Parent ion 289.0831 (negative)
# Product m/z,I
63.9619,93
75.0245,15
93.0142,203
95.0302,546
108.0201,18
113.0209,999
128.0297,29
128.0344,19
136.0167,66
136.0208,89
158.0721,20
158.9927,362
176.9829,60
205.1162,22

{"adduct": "[M-H]-", "formula": "C12H16F2N2O2S", "fragments": "158.9927 C6H4FO2S-; 113.0209 C6H3F2-; 95.0302 C6H4F-", "groups": "secondary amine; sulfonamide; benzene ring; piperidine; aryl fluoride", "smiles": "O=S(=O)(NCC1CCCCN1)c1cccc(F)c1F", "instrument": "Bruker timsTOF Pro 2", "collision_energy": "40 eV", "ccs": "163.4"}
